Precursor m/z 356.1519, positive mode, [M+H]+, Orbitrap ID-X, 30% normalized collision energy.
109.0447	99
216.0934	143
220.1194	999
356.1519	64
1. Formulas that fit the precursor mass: C18H18FN5O2 (+0.5 ppm), C12H23ClF5N3O (-1.0 ppm), C18H26FNOS2 (+1.8 ppm), C10H25N7O3S2 (-4.0 ppm); 28 CHNOPSFCl formulas within 5 ppm
2. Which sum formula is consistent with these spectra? C18H18FN5O2
3. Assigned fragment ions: 220.1194 C10H14N5O+, 216.0934 C12H11FN3+, 109.0447 C7H6F+
4. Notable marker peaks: 109.0447 = fluorobenzyl
5. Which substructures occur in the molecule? amide, benzene ring, pyrazole, pyrimidine, aryl fluoride
6. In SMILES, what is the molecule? Cc1cc(NC(=O)Cc2ccc(F)cc2)n(-c2nc(=O)c(C)c(C)[nH]2)n1
